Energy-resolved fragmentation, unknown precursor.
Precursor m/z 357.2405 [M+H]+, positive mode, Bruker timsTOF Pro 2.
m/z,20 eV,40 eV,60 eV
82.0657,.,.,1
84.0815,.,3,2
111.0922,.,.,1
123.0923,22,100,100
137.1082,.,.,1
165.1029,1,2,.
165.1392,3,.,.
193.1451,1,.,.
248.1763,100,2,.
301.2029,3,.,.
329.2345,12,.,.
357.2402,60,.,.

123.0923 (C7H11N2+) becomes the base peak at high energy, while 248.1763 (C14H22N3O+) holds that role at low energy.
- What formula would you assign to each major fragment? 248.1763 C14H22N3O+, 123.0923 C7H11N2+
- Composition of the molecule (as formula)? C19H28N6O
- Assigned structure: C1(c2cn(CC3CCCN3C(=O)CCc3c(C)nn(C)c3C)nn2)CC1
